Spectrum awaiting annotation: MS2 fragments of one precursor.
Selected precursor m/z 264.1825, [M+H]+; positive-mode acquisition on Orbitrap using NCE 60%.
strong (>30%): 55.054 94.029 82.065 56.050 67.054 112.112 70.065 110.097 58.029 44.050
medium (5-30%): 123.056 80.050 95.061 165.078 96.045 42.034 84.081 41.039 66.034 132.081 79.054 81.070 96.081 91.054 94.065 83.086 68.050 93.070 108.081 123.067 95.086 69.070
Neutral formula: C13H21N5O
Does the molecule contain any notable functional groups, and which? amide; primary amine; aniline nitrogen; piperidine
Elucidated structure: CNC(=O)c1ccc(N2CCC(CCN)CC2)nn1
